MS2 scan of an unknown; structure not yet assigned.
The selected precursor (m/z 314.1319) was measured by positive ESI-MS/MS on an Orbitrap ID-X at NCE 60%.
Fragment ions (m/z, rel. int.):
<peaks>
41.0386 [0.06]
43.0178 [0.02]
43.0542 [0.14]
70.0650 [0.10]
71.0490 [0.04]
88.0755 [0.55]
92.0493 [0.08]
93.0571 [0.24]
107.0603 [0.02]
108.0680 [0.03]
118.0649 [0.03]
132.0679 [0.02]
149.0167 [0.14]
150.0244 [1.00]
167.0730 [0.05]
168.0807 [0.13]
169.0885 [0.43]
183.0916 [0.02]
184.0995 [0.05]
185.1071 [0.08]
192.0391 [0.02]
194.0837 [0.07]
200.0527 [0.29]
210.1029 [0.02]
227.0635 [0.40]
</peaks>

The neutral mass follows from [M+H]+ as 314.1319 - 1.0073 = 313.1246 Da.
Against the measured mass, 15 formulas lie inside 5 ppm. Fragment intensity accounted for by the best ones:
C16H21ClFNO2 +0.4 ppm, 69%
C17H19N3OS -0.8 ppm, 99%
C15H21FNO3P +1.0 ppm, 51%
C10H16FN9S +4.1 ppm, 84%
C14H20FN3O2S -4.5 ppm, 75%
Result: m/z 88.0755 explained (C4H10NO+, C17H19N3OS); not explained (C10H16FN9S).
Final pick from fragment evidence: C17H19N3OS, at -0.8 ppm, RDBE 10.
Fragment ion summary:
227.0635 C13H11N2S+, loss of C4H9NO
169.0885 C12H11N+, loss of C5H9N2OS
150.0244 C7H6N2S+, loss of C10H14NO
149.0167 C7H5N2S+, loss of C10H15NO
93.0571 C6H7N+, loss of C11H13N2OS
88.0755 C4H10NO+, loss of C13H10N2S
43.0542 C3H7+, loss of C14H13N3OS
Correct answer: CC(C)C(=O)NC(=S)Nc1ccc(Nc2ccccc2)cc1 with formula C17H19N3OS
